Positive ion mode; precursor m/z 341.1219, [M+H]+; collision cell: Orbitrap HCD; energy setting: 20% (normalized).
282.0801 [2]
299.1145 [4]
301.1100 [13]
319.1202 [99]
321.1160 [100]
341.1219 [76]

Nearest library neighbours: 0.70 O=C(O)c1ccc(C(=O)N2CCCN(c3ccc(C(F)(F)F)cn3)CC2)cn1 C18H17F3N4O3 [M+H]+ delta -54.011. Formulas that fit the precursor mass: C15H15F3N4O2 (-0.3 ppm), C13H12N10O2 (+0.5 ppm), C18H14F2N4O (+3.1 ppm), C9H21Cl2F3N6 (-3.1 ppm); 39 CHNOPSFCl formulas within 5 ppm. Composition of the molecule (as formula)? C15H15F3N4O2. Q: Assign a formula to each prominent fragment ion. 321.1160 C15H15F2N4O2+, 301.1100 C15H14FN4O2+. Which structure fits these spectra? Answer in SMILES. O=C(CCc1ccc(=O)[nH]c1)N1CCn2nc(C(F)(F)F)cc2C1.
